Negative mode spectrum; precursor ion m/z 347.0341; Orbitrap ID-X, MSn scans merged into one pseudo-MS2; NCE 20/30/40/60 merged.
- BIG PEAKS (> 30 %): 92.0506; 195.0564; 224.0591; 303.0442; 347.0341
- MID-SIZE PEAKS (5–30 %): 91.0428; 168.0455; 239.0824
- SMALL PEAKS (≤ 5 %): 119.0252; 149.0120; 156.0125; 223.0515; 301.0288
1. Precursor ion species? [M-H]-
2. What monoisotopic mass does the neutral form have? 348.0416
3. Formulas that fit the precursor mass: C7H13F5N2O6S (-0.2 ppm), C15H12N2O6S (-0.7 ppm), C8H15ClF2N6OS2 (+2.4 ppm), C13H12ClF3N4S (-2.7 ppm); 68 CHNOPSFCl formulas within 5 ppm
4. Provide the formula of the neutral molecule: C15H12N2O6S
5. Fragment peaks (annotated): 303.0442 C14H11N2O4S-; 301.0288 C14H9N2O4S-; 92.0506 C6H6N-; 91.0428 C6H5N-
6. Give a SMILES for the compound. Cn1c(=O)oc2cc(S(=O)(=O)Nc3ccccc3C(=O)O)ccc21
